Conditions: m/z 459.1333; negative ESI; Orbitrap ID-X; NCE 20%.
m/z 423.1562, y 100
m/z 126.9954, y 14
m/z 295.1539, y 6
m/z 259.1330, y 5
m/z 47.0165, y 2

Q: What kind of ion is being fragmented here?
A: [M+Cl]-
Q: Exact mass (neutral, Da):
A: 424.1653
Q: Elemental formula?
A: C22H29ClO6
Q: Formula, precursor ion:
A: C22H29Cl2O6-
Q: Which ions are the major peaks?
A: 423.1562 C22H28ClO6-; 295.1539 C16H23O5-; 259.1330 C16H19O3-; 126.9954 C6H4ClO-
Q: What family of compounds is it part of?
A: Fatty Acyls / Eicosanoids
Q: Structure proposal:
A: O=C(O)CCCC=CCC1C(O)CC(O)C1C=CC(O)COc1cccc(Cl)c1
Q: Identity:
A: cloprostenol
